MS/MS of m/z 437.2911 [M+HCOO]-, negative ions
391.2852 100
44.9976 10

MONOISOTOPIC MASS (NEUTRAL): 392.2927. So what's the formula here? C24H40O4. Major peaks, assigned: 391.2852 C24H39O4-; 44.9976 CHO2-. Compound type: Steroids and steroid derivatives / Bile acids, alcohols and derivatives. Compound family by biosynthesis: Terpenoids / Steroids. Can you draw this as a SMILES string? CC(CCC(=O)O)C1CCC2C3C(O)CC4CC(O)CCC4(C)C3CCC12C. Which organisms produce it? Homo sapiens. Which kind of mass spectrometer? Orbitrap ID-X, MSn scans merged into one pseudo-MS2. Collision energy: NCE 15/20/40/60 merged.
